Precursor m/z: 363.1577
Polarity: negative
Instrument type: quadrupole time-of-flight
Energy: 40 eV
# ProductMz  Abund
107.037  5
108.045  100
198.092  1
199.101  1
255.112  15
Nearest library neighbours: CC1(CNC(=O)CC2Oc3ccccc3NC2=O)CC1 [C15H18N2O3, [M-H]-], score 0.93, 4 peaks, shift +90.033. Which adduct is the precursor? [M-H]-. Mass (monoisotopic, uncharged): 364.1648. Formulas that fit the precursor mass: C21H23F3O2 (-0.1 ppm), C19H20N6O2 (+0.6 ppm), C13H26Cl2N8 (-2.1 ppm), C15H28ClF3O4 (+5.9 ppm), C13H25ClN6O4 (+6.6 ppm); 75 CHNOPSFCl formulas within 10 ppm. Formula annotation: C19H20N6O2. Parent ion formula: C19H19N6O2-. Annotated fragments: 255.112 C15H15N2O2-; 108.045 C6H6NO-; 107.037 C4H3N4-. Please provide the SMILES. c1ccc(COc2ccc(C)nc2)cc1C(=O)N1CCCC1c1nnn[nH]1.
